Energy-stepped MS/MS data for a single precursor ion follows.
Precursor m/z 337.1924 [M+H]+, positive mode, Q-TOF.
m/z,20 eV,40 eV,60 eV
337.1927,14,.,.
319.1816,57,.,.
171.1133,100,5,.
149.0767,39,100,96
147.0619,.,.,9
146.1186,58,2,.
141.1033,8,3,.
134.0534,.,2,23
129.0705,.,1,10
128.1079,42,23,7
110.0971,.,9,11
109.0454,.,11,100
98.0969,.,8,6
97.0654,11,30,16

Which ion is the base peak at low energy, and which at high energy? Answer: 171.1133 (C8H15N2O2+) and 109.0454 (C7H6F+), respectively.
{"fragments": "319.1816 C18H24FN2O2+; 171.1133 C8H15N2O2+; 149.0767 C10H10F+; 146.1186 C7H16NO2+; 134.0534 C9H7F+; 128.1079 C7H14NO+; 110.0971 C7H12N+; 109.0454 C7H6F+", "formula": "C18H25FN2O3", "smiles": "CN(CC1(O)CCOCC1)C(=O)NC1CCCc2cc(F)ccc21"}
